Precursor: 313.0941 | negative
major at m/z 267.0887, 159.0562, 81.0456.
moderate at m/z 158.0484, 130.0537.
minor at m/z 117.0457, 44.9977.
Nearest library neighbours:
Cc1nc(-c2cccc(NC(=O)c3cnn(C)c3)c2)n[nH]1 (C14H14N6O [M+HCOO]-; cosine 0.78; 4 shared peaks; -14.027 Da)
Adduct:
[M+HCOO]-
Candidate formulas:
C14H12N4O2 (-0.5 ppm), C6H14ClFN8O (-1.6 ppm), C9H15F3N4S (-3.9 ppm), C13H16O6 (+4.5 ppm), C11H13FN4O3 (-4.7 ppm); 12 CHNOPSFCl formulas within 5 ppm
Based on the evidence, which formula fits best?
C14H12N4O2
Product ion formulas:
267.0887 C14H11N4O2-; 159.0562 C9H7N2O-; 81.0456 C4H5N2-
Any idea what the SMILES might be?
Cc1[nH]ncc1C(=O)Nc1cccc(-c2cnco2)c1
Which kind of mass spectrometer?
Orbitrap ID-X, MSn scans merged into one pseudo-MS2
CE:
merged NCE 20/30/40/60
